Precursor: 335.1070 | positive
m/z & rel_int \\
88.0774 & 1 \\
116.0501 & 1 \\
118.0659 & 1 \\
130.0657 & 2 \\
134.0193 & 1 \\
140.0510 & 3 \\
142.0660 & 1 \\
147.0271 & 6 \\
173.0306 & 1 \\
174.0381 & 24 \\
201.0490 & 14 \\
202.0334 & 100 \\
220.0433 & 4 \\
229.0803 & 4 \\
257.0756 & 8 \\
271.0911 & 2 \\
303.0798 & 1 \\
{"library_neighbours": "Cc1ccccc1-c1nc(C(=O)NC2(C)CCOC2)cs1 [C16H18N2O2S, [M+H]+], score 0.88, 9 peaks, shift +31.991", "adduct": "[M+H]+", "formula": "C16H18N2O4S", "precursor_ion": "C16H19N2O4S+", "smiles": "COCC(C)(NC(=O)c1csc(-c2ccccc2C)n1)C(=O)O", "instrument": "Bruker timsTOF Pro 2", "collision_energy": "40 eV", "ccs": "178.3"}
